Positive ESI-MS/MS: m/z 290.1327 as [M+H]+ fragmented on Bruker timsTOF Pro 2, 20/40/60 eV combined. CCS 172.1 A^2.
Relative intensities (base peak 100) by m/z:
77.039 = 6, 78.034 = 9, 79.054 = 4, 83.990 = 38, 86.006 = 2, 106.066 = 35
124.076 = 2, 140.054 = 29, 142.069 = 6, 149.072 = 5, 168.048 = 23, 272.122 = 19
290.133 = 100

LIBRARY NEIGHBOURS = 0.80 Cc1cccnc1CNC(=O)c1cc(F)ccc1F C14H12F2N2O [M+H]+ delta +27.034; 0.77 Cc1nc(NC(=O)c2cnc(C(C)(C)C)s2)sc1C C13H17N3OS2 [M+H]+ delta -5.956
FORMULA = C15H19N3OS
FRAGMENTS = 140.054 C7H10NS+; 106.066 C7H8N+; 83.990 C3H2NS+
NAME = 2-tert-butyl-N-(3-ethylpyridin-2-yl)-1,3-thiazole-5-carboxamide
SMILES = C(C)(C)(C)c1ncc(C(=O)Nc2ncccc2CC)s1
